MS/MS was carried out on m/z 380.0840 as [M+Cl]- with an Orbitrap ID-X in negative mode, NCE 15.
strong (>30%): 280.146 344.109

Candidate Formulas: C17H19N3O3S (-0.3 ppm), C14H17F2N3O5 (+2.8 ppm), C17H22ClF2NS (+4.8 ppm); 35 CHNOPSFCl formulas within 5 ppm
Formula: C17H19N3O3S
Fragments: 344.109 C17H18N3O3S-, 280.146 C17H18N3O-
Smiles: Cc1cc2c(cc1NC(=O)Cc1ccccc1)N(C)S(=O)(=O)N2C
